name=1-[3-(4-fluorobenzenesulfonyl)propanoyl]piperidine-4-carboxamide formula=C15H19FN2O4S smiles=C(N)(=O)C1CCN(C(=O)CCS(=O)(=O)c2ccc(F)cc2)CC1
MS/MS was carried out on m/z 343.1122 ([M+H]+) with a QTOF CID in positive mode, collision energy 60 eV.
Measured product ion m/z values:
142.9972 100 C6H4FOS+
115.0022 66
112.0764 27 C6H10NO+
84.0818 20 C5H10N+
95.0303 19 C6H4F+
138.0919 6 C8H12NO+
99.0254 4 C5H7S+
94.0658 3
CCS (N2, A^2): 175.7
